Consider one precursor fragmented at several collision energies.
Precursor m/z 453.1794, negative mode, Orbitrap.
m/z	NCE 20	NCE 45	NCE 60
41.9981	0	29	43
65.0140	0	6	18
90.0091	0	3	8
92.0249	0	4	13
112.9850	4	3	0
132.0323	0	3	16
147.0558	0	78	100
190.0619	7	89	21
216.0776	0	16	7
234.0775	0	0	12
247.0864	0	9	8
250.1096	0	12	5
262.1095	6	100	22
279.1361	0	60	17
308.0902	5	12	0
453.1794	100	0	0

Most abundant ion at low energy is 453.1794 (C24H21N8O2-); at high energy it is 147.0558 (C8H7N2O-).
- Precursor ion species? [M-H]-
- Which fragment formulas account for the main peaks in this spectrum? 279.1361 C15H15N6-, 262.1095 C15H12N5-, 250.1096 C14H12N5-, 234.0775 C13H8N5-, 216.0776 C11H10N3O2-, 190.0619 C9H8N3O2-, 147.0558 C8H7N2O-, 41.9981 CNO-
- MolecularFormula: C24H22N8O2
- Identify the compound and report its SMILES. c1ccc2c(c1)C(CCNC(=O)c1ccc3[nH]c(=O)n(C)c3c1)CN2c1ncnc2[nH]ncc12
